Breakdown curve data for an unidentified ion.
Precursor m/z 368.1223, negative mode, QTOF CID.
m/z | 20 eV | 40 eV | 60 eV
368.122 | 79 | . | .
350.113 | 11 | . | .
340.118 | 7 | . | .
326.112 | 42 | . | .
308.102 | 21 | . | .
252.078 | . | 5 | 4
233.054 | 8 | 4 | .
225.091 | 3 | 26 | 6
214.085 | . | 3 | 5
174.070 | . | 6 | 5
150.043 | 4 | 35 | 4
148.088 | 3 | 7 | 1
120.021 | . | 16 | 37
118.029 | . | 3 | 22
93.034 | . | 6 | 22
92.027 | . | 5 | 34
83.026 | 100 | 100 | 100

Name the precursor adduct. [M-H]-
What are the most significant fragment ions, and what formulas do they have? 350.113 C17H15F3N3O2-, 326.112 C15H15F3N3O2-, 308.102 C15H13F3N3O-, 150.043 C7H6N2O2-, 118.029 C7H4NO-, 93.034 C6H5O-, 83.026 C3H3N2O-
Provide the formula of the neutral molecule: C17H18F3N3O3
Q: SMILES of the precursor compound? c1cc(C(=O)NC2(c3noc(C)n3)CCCC2)ccc1OCC(F)(F)F
